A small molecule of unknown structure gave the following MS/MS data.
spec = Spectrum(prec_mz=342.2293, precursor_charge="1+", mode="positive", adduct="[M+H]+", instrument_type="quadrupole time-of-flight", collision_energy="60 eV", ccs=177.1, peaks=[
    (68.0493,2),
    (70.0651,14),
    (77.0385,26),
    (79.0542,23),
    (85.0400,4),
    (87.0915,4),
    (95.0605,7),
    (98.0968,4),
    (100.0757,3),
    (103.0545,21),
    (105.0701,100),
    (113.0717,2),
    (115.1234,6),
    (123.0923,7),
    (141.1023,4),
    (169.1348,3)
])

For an [M+H]+ ion, the uncharged species has mass 342.2293 - 1.0073 = 341.2220 Da.
The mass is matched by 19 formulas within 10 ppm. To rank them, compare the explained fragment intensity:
C19H27N5O +1.4 ppm, 100%
C16H28FN5O2 -2.0 ppm, 100%
C17H32N3O2P -3.5 ppm, 100%
C16H31N5OS -8.5 ppm, 100%
C18H32ClN3O -4.0 ppm, 91%
Rather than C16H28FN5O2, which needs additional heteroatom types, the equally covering C19H27N5O is selected (+1.4 ppm, RDBE 9).
Proposed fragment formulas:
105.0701 C8H9+, loss of C11H19N5O
103.0545 C8H7+, loss of C11H21N5O
79.0542 C6H7+, loss of C13H21N5O
77.0385 C6H5+, loss of C13H23N5O; phenyl
70.0651 C4H8N+, loss of C15H20N4O; pyrrolinium (proline/pyrrolidine immonium)
Give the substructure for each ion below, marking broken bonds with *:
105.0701 *C(C)c1ccccc1
103.0545 *C(C)c1ccccc1
79.0542 *c1ccccc1
77.0385 *c1ccccc1
Answer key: N-ethyl-N-[1-(1-phenylethyl)pyrrolidin-3-yl]-3-(1H-1,2,3-triazol-1-yl)propanamide (C19H27N5O); SMILES CCN(C(=O)CCn1ccnn1)C1CCN(C(C)c2ccccc2)C1
